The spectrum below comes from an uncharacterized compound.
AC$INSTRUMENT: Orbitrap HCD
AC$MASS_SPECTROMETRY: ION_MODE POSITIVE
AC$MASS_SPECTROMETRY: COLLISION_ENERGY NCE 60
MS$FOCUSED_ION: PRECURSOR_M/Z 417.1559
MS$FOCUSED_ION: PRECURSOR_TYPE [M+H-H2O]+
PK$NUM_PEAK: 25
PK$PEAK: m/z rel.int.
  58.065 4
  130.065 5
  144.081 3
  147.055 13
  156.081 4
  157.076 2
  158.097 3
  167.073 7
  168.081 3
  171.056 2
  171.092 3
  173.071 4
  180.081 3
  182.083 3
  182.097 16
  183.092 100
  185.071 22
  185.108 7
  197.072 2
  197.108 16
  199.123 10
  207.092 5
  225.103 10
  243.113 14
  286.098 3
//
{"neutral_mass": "434.1590", "formula": "C23H22N4O5", "rdbe": "15", "groups": "carboxylic acid; lactam; alcohol; secondary amine; benzene ring; pyrimidine", "smiles": "CC1(C)NC2N(C1=O)c1ccccc1C2(O)CC(C(=O)O)n1cnc2ccccc2c1=O", "name": "Tryptoquivaline Q"}
